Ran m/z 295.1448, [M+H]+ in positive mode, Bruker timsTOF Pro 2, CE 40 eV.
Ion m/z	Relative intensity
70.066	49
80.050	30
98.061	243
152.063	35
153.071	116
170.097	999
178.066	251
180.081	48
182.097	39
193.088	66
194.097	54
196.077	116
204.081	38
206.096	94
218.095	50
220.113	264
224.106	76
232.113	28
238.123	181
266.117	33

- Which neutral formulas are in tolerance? C9H20FN6O2P (+2.0 ppm), C18H18N2O2 (+2.4 ppm), C10H19F5N2O2 (+2.9 ppm), C17H23ClO2 (-3.9 ppm); 25 CHNOPSFCl formulas within 10 ppm
- Candidate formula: C18H18N2O2
- Fragment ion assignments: 220.113 C16H14N+, 178.066 C13H8N+, 170.097 C12H12N+
- So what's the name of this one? N-{[1,1'-biphenyl]-2-yl}-6-oxopiperidine-3-carboxamide
- Top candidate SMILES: O=C1CCC(C(=O)Nc2ccccc2-c2ccccc2)CN1
